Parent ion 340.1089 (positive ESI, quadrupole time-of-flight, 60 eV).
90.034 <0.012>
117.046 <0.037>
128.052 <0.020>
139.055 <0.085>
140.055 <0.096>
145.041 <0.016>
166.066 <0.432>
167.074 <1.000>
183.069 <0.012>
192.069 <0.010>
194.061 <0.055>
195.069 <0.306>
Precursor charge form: [M+H]+
Candidate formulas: C21H13N3O2 (+2.5 ppm), C10H21ClF3N3O2S (+6.2 ppm), C10H15F2N5O6 (+7.6 ppm); 74 CHNOPSFCl formulas within 10 ppm
Which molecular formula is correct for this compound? C21H13N3O2
Give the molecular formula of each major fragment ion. 195.069 C13H9NO+, 167.074 C12H9N+, 166.066 C12H8N+
Candidate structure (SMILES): N#Cc1ccccc1NC(=O)c1cc(-c2ccco2)nc2ccccc12
